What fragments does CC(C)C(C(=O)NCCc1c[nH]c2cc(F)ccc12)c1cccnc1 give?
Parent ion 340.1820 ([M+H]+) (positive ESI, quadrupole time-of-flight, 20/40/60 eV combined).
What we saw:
30-100%: 340.1824 [C20H23FN3O+] 162.0767
5-30%: 179.1186 [C10H15N2O+] 134.0974 120.0816 120.0453 [C7H6NO+] 106.0661 92.0507
0-5%: 115.0555
Collision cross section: 174.1
